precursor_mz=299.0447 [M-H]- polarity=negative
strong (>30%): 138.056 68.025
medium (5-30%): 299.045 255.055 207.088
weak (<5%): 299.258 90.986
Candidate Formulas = C10H12N4O5S (-2.9 ppm), C16H10F2N2S (-4.3 ppm), C10H9FN4O6 (+4.5 ppm); 32 CHNOPSFCl formulas within 5 ppm
Formula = C10H12N4O5S
Precursor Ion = C10H11N4O5S-
Fragments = 255.055 C9H11N4O3S-; 207.088 C9H11N4O2-; 138.056 C7H8NO2-; 68.025 C2H2N3-
Neutral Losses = CO2 (carbon dioxide) to 255.055
Class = Organic acids and derivatives > Carboxylic acids and derivatives > Amino acids, peptides, and analogues
Smiles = CC1(Cn2ccnn2)C(C(=O)O)N2C(=O)CC2S1(=O)=O
Name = Tazobactam
Instrument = Orbitrap ID-X
Collision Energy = NCE 15
